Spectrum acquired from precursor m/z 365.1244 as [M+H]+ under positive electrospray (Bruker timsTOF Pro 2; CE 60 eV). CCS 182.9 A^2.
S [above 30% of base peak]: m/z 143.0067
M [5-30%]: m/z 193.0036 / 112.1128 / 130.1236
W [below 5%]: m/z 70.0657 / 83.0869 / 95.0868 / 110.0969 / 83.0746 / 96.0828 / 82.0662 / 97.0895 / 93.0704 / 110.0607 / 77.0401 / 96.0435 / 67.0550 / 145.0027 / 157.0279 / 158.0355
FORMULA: C16H20ClF3N2O2
SMILES: CC1CN(C(=O)NC(c2ccc(Cl)cc2)C(F)(F)F)CC1(C)CO
